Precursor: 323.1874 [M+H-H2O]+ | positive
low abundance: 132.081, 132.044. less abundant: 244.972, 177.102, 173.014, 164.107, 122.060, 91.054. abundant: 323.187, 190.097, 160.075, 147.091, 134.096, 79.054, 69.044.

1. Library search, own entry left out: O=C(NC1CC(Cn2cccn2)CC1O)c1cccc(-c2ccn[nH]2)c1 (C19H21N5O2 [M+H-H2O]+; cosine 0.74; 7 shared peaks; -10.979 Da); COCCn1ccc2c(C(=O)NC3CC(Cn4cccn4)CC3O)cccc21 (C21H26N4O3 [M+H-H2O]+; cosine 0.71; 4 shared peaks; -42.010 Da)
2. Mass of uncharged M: 340.1899
3. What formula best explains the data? C19H24N4O2
4. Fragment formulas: 190.097 C10H12N3O+, 147.091 C9H11N2+, 134.096 C9H12N+, 79.054 C6H7+, 69.044 C3H5N2+
5. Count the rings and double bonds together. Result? 10
6. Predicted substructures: alcohol, urea, benzene ring, pyrazole
7. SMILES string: C1C(Cn2cccn2)CC(O)C1NC(=O)N1CCCc2ccccc21
8. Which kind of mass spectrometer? Orbitrap ID-X
9. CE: 30% (normalized)
